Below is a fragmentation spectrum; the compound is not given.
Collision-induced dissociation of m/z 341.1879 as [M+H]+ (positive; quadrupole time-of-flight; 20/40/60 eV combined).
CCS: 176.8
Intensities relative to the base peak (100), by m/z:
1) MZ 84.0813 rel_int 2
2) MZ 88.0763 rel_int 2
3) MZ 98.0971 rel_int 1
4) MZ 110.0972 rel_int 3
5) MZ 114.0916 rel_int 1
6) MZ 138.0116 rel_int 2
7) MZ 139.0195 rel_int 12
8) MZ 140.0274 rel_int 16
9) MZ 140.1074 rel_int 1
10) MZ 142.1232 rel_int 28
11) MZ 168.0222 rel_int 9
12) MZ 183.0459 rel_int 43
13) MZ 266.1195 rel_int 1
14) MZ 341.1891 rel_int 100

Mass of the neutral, [M+H]+ basis: 341.1879 - 1.0073 = 340.1806 Da
Taking C17H25FN2O4 from the 42 candidates at 10 ppm (+2.3 ppm error, RDBE 6).
Annotated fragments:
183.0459 C9H8FO3+, loss of C8H18N2O
142.1232 C8H16NO+, loss of C9H10FNO3
140.0274 C7H5FO2+, loss of C10H21N2O2
139.0195 C7H4FO2+, loss of C10H22N2O2
Possible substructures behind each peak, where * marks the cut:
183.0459 *C(=O)c1c(F)ccc(OC)c1OC
142.1232 *C1CCN(CCOC)CC1
The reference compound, COCCN1CCC(NC(=O)c2c(F)ccc(OC)c2OC)CC1, has the formula C17H25FN2O4.
Some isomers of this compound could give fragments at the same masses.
